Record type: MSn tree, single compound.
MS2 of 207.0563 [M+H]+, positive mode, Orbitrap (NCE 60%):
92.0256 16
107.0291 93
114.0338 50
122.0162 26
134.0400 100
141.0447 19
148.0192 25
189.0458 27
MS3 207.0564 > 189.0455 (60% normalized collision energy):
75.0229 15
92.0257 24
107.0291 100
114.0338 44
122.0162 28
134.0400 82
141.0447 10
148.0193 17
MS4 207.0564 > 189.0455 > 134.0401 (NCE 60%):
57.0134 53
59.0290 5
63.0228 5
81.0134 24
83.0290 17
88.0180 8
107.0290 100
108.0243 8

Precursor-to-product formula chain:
C10H8FN2O2+ -(H2O)-> C10H6FN2O+ -(C2HNO)-> C8H5FN+
formula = C10H7FN2O2
smiles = O=C(O)c1c(F)cccc1-n1cccn1
